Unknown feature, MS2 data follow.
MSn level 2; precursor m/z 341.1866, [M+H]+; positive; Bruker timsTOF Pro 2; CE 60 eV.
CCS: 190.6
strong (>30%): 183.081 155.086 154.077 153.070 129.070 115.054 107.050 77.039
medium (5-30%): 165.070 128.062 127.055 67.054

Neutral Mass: 340.1787
Fragments: 183.081 C13H11O+, 155.086 C12H11+, 153.070 C12H9+, 107.050 C7H7O+, 77.039 C6H5+
Diagnostic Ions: 107.050 = hydroxybenzyl, 77.039 = phenyl
Formula: C20H24N2O3
Smiles: CN(CC1CC(O)C1)C(=O)NCc1ccc(Oc2ccccc2)cc1
